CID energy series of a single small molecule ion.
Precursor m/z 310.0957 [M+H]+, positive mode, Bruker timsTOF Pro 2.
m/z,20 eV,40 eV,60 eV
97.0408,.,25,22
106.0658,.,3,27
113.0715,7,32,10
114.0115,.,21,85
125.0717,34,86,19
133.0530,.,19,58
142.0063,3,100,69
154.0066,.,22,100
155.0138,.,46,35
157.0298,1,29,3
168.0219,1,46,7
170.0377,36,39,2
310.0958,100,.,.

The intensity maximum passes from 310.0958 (C14H17ClN3O3+) at low energy to 154.0066 (C7H5ClNO+) at high energy.
{"fragments": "170.0377 C8H9ClNO+, 168.0219 C8H7ClNO+, 154.0066 C7H5ClNO+, 142.0063 C6H5ClNO+, 125.0717 C6H9N2O+, 114.0115 C5H5ClN+, 113.0715 C5H9N2O+, 106.0658 C7H8N+", "formula": "C14H16ClN3O3", "smiles": "c1(OC)ccc(Cl)cc1NC(=O)COc1cnn(CC)c1", "name": "N-(5-chloro-2-methoxyphenyl)-2-[(1-ethyl-1H-pyrazol-4-yl)oxy]acetamide"}
